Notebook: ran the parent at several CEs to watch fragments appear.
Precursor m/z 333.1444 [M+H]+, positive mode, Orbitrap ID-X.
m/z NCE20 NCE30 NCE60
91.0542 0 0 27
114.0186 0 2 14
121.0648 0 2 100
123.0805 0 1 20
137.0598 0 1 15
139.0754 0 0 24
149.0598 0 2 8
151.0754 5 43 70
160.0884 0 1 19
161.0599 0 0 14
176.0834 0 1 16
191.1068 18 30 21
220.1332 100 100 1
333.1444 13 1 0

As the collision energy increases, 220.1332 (C13H18NO2+) gives way to 121.0648 (C8H9O+) as the dominant ion.
Annotated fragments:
220.1332 C13H18NO2+, 191.1068 C12H15O2+, 176.0834 C11H12O2+, 161.0599 C10H9O2+, 160.0884 C11H12O+, 151.0754 C9H11O2+, 139.0754 C8H11O2+, 137.0598 C8H9O2+
Which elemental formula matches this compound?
C17H20N2O5
Q: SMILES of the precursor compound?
COc1ccc(OC)c(C2CCCN2Cc2nc(C(=O)O)co2)c1
